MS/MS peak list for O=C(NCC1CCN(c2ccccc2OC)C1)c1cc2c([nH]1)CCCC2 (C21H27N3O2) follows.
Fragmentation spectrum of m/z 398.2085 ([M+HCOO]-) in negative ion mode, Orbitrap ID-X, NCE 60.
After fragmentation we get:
INTENSE (above 30% of base peak): 44.998
MODERATE (5-30%): 41.998 [CNO-] / 92.050 [C6H6N-] / 107.037 [C6H5NO-] / 120.081 [C8H10N-] / 160.076 [C10H10NO-] / 300.069
FAINT (below 5%): 110.072 / 163.087 [C9H11N2O-] / 232.030 / 290.109 / 330.079
